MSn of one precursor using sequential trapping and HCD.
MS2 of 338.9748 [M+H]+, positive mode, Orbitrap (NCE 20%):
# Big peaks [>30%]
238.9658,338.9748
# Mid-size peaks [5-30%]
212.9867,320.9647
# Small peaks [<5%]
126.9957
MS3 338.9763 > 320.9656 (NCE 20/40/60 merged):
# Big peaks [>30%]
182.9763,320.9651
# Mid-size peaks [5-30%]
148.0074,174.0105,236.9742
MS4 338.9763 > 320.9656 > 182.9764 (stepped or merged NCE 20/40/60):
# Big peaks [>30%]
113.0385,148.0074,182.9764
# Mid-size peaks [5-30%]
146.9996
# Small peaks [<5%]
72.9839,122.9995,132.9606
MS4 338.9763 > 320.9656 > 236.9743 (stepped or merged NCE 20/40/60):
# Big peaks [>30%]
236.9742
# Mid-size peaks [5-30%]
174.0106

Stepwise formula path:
C14H9Cl2N2O2S+ -(H2O)-> C14H7Cl2N2OS+ -(C5H2N2OS)-> C9H5Cl2+
C14H9Cl2N2O2S+ -(H2O)-> C14H7Cl2N2OS+ -(C3H2NS)-> C11H5Cl2NO+
Formula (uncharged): C14H8Cl2N2O2S
Inferred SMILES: O=C(Nc1nccs1)c1ccc(-c2ccc(Cl)cc2Cl)o1
